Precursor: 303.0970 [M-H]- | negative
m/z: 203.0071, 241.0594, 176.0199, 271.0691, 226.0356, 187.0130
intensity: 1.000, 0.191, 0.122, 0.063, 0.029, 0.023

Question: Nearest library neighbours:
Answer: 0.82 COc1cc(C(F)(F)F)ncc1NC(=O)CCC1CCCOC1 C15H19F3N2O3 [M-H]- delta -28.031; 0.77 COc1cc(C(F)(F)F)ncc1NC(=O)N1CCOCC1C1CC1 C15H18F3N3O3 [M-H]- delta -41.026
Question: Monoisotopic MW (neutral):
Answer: 304.1035
Question: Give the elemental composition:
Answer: C13H15F3N2O3
Question: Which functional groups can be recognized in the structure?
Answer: amide; methoxy; pyridine; trifluoromethyl
Question: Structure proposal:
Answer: COc1cc(C(F)(F)F)ncc1NC(=O)C1CCCOC1
Question: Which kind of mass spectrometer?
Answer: Bruker timsTOF Pro 2
Question: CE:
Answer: 40 eV
Question: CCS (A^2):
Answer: 165.1
